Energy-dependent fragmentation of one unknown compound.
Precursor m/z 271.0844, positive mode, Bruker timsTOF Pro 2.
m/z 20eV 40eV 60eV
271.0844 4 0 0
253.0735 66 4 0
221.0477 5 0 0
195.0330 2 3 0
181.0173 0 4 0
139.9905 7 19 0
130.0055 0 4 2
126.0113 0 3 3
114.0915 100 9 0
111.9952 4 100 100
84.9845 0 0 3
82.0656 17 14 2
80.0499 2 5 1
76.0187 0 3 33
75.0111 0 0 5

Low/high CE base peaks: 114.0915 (C6H12NO+) / 111.9952 (C5H3ClN+).
Q: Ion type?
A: [M+H]+
Q: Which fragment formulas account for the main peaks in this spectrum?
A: 253.0735 C12H14ClN2O2+, 139.9905 C6H3ClNO+, 114.0915 C6H12NO+, 111.9952 C5H3ClN+, 82.0656 C5H8N+, 76.0187 C5H2N+
Q: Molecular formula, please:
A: C12H15ClN2O3
Q: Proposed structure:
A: COC1CC(CO)N(C(=O)c2ccc(Cl)cn2)C1
